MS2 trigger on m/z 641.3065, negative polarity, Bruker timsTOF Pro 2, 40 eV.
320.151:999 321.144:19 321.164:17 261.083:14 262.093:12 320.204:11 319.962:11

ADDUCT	[2M-H]-
NEUTRAL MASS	321.1576
FORMULA	C17H23NO5
FRAGMENTS	320.151 C17H22NO5-
